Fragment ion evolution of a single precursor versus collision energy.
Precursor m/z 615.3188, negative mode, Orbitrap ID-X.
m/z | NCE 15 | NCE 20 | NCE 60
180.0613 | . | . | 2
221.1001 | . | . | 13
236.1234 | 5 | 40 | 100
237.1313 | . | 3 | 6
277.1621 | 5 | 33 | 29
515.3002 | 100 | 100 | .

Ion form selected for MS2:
[M-H]-
Annotate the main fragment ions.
277.1621 C17H25OS-; 236.1234 C14H20OS-; 221.1001 C13H17OS-
Neutral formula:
C35H52O5S2
Write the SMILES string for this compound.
CC(C)(Sc1cc(C(C)(C)C)c(O)c(C(C)(C)C)c1)Sc1cc(C(C)(C)C)c(OC(=O)CCC(=O)O)c(C(C)(C)C)c1
What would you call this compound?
Succinobucol
